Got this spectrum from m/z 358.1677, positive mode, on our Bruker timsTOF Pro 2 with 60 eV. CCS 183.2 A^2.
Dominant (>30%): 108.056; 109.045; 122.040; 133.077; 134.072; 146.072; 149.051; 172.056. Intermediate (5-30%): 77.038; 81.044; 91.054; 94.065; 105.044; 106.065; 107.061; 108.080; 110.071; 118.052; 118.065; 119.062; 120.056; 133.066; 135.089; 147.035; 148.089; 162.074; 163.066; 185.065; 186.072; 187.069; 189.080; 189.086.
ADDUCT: [M+H]+
FORMULA: C18H20FN5O2
FRAGMENTS: 172.056 C11H7FN+, 149.051 C8H6FN2+, 122.040 C7H5FN+
DIAGNOSTIC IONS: 109.045 = fluorobenzyl; 77.038 = phenyl
SMILES: COCC(=O)Nc1c[nH]nc1C1CCCN(c2cccc(F)c2C#N)C1
NAME: N-{3-[1-(2-cyano-3-fluorophenyl)piperidin-3-yl]-1H-pyrazol-4-yl}-2-methoxyacetamide
